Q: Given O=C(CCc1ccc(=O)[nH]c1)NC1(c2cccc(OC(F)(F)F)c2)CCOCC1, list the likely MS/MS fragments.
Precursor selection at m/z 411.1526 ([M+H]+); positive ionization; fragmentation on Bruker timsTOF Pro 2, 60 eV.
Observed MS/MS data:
strong (>30%): 175.037 108.045 129.070 187.037
medium (5-30%): 128.063 215.068 149.074 115.055 141.070 103.055 167.082 127.055
